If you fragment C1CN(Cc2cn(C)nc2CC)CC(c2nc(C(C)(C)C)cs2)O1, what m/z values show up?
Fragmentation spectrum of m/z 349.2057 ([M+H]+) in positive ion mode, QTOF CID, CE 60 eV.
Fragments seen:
above 30% of base peak: m/z 123.0924
5-30%: m/z 82.0657 95.0614
below 5%: m/z 80.0499 97.0768 108.0690
CCS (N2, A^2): 182.2
